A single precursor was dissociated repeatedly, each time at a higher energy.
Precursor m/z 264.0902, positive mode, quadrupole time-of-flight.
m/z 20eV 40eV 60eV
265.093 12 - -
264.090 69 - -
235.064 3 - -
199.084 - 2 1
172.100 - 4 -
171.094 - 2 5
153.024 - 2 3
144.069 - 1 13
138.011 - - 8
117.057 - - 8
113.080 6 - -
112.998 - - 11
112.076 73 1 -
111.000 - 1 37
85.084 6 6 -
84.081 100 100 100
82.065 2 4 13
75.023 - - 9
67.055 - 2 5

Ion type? [M+H]+
What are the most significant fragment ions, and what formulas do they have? 144.069 C9H8N2+; 111.000 C6H4Cl+; 84.081 C5H10N+; 82.065 C5H8N+
Formula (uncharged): C13H14ClN3O
Report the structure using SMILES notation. c1cc(-c2noc(C3CCCNC3)n2)ccc1Cl
